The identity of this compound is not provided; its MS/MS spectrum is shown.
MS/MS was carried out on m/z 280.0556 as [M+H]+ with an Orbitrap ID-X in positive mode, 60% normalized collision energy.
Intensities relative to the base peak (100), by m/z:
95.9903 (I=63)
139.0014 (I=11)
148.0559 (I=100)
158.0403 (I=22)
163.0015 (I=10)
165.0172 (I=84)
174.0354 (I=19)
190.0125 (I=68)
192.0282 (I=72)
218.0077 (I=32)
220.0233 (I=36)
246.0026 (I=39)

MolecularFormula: C12H10FN3O2S
SMILES: c1cc(-c2cc(C(N)=O)c(NC(N)=O)s2)ccc1F
Which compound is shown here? TPCA-1
